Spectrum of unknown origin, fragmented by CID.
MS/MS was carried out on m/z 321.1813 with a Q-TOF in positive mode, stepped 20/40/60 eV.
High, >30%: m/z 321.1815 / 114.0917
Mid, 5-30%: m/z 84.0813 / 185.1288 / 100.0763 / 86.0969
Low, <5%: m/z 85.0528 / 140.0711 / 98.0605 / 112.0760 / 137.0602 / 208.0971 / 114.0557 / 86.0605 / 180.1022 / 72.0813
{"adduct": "[M+H]+", "formula": "C17H24N2O4", "groups": "amide, methoxy, tertiary amine, benzene ring, morpholine", "smiles": "CCN1CCOC(C(=O)N2CCOc3ccc(OC)cc3C2)C1"}
